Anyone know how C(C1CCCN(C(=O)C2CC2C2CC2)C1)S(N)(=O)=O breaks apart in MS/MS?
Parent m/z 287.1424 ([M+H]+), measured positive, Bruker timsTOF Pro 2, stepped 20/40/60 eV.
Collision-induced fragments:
large (>30%): m/z 179.085 [C6H15N2O2S+] 81.070 [C6H9+] 287.143 [C13H23N2O3S+] 79.055 [C6H7+]
medium (5-30%): m/z 109.065 [C7H9O+] 162.059 [C6H12NO2S+] 205.065 [C7H13N2O3S+] 98.097 [C6H12N+] 77.039 [C6H5+]
small (<5%): m/z 96.081 [C6H10N+] 124.076 [C7H10NO+]
